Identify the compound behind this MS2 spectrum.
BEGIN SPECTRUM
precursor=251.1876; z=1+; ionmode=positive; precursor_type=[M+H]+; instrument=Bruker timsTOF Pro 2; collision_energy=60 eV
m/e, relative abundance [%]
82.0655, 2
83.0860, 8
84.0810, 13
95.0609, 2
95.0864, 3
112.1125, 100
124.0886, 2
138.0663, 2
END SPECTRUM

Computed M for [M+H]+: 251.1876 - 1.0073 = 250.1803
Mass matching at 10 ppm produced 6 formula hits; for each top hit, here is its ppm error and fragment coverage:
C10H23FN4O2 -0.7 ppm, 93%
C11H27N2O2P -2.8 ppm, 95%
C13H22N4O +3.8 ppm, 100%
The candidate C13H22N4O wins on explained fragment intensity; error +3.8 ppm, RDBE 5.
Explained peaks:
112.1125 C7H14N+, loss of C6H9N3O
84.0810 C5H10N+, loss of C8H13N3O; tetrahydropyridinium (piperidine type)
83.0860 C6H11+, loss of C7H12N4O
Explained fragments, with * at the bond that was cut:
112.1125 *CN1CCCCC1C
84.0810 *C1CCCCN1*
83.0860 *CCCCC(*)C
Annotation: Cc1cc(NC(=O)CN2CCCCC2C)n(C)n1, C13H22N4O
